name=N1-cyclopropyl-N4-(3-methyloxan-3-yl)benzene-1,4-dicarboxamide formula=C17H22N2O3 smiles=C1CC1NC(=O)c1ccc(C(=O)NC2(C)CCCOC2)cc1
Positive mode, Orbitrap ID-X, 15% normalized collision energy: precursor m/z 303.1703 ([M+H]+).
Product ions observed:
99.0804 -> 0.20
148.0393 -> 0.10
188.0707 -> 0.12
205.0972 -> 0.37
246.1127 -> 0.10
303.1705 -> 1.00
